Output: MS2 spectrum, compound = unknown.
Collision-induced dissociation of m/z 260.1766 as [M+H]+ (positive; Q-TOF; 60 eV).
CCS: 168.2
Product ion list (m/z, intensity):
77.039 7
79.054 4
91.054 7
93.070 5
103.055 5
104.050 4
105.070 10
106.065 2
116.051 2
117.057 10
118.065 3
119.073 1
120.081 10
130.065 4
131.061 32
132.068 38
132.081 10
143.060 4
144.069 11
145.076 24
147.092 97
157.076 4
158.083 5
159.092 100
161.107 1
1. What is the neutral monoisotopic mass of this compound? 259.1685
2. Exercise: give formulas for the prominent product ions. 159.092 C10H11N2+, 158.083 C10H10N2+, 147.092 C9H11N2+, 145.076 C9H9N2+, 144.069 C9H8N2+, 132.068 C8H8N2+, 131.061 C8H7N2+, 77.039 C6H5+
3. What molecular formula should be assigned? C15H21N3O
4. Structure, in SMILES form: Cc1cc2ncn(CC(=O)NC(C)(C)C)c2cc1C
